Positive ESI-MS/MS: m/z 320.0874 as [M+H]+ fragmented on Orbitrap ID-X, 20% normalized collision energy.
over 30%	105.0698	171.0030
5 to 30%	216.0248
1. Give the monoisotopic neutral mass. 319.0798
2. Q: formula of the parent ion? C17H19ClNOS+
3. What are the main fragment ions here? 216.0248 C9H11ClNOS+; 171.0030 C8H8ClS+; 105.0698 C8H9+
4. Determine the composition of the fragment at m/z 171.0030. C8H8ClS+
5. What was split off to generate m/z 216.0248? C8H8
6. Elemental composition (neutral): C17H18ClNOS
7. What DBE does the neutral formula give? 9
8. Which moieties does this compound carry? amide; thioether; benzene ring; aryl chloride
9. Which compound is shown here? 2-[(4-chlorophenyl)sulfanyl]-N-(1-phenylethyl)propanamide
10. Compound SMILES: S(c1ccc(Cl)cc1)C(C)C(=O)NC(C)c1ccccc1
